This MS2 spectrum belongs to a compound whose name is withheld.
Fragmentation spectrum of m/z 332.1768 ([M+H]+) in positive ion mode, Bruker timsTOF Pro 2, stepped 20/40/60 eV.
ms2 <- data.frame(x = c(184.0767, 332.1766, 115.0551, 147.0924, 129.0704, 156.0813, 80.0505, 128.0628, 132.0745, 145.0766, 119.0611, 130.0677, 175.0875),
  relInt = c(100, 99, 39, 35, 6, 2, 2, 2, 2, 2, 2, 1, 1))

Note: [M+H]+ assumed; M = 332.1768 - 1.0073 = 331.1695 Da.
The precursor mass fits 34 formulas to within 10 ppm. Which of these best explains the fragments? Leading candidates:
C18H22FN3O2 -0.2 ppm, 98%
C21H21N3O +3.2 ppm, 97%
C11H19F2N9O +4.4 ppm, 99%
Coverage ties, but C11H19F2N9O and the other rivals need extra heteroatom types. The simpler C21H21N3O is right (+3.2 ppm; RDBE 13).
Product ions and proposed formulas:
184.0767 C12H10NO+, loss of C9H12N2
147.0924 C9H11N2+, loss of C12H11NO
115.0551 C9H7+, loss of C12H15N3O
Proposed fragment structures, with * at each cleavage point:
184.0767 *C(=O)c1ccc(-c2ccccc2)n1C
147.0924 *N1CCCC1c1ccncc1
Correct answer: Cn1c(C(=O)N2CCCC2c2ccncc2)ccc1-c1ccccc1 with formula C21H21N3O
